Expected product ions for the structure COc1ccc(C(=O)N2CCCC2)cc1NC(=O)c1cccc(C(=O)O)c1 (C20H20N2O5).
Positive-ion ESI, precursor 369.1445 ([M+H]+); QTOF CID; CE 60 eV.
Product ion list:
strong (>30%): 121.029 [C7H5O2+] 149.025 [C8H5O3+]
medium (5-30%): 93.034 [C6H5O+] 133.029 [C8H5O2+] 198.056 [C12H8NO2+] 211.064 [C13H9NO2+] 238.051 [C14H8NO3+] 239.057
